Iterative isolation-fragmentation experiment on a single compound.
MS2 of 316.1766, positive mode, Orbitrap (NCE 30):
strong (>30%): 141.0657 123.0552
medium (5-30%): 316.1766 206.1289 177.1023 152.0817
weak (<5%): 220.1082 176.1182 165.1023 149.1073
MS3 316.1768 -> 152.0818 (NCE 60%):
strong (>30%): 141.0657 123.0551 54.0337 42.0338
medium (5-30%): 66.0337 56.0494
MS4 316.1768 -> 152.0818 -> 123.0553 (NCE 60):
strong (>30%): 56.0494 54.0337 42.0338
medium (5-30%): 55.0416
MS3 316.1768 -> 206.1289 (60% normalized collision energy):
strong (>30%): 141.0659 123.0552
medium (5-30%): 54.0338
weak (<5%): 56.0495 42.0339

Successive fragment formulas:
C16H22N5O2+ -(C9H12N2O)-> C7H10N3O+ -(CH3N)-> C6H7N2O+
C16H22N5O2+ -(C5H6N2O)-> C11H16N3O+
1. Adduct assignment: [M+H]+
2. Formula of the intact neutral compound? C16H21N5O2
3. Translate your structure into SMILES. Cc1ccc(OCC2CCN(C(=O)c3cc(C)nn3C)C2)nn1
4. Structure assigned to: 3-{[1-(1,3-dimethyl-1H-pyrazole-5-carbonyl)pyrrolidin-3-yl]methoxy}-6-methylpyridazine
